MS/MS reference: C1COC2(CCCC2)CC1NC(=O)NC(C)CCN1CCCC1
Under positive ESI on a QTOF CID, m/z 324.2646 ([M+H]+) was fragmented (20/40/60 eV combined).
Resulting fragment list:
84.081 29 C5H10N+
85.065 2 C5H9O+
87.055 2 C3H7N2O+
93.070 2 C7H9+
109.101 2 C8H13+
115.087 9 C5H11N2O+
126.128 7 C8H16N+
141.103 13 C7H13N2O+
143.154 8 C8H19N2+
169.134 100 C9H17N2O+
171.113 17 C8H15N2O2+
253.191 23 C14H25N2O2+
324.265 68 C18H34N3O2+
